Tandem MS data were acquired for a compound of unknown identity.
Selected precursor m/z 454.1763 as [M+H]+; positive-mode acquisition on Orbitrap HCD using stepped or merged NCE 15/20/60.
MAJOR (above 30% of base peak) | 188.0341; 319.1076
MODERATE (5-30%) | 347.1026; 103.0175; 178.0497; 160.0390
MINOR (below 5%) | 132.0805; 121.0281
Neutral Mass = 453.1689
Precursor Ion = C27H24N3O4+
Fragments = 347.1026 C20H15N2O4+, 319.1076 C19H15N2O3+, 188.0341 C10H6NO3+, 160.0390 C9H6NO2+, 103.0175 C7H3O+
Formula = C27H23N3O4
Rdbe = 18
Groups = amide, imide, benzene ring
Smiles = C1CC(C(=O)Nc2ccccc2C)N(C(=O)c2ccc3c(c2)C(=O)N(C)C3=O)c2ccccc21
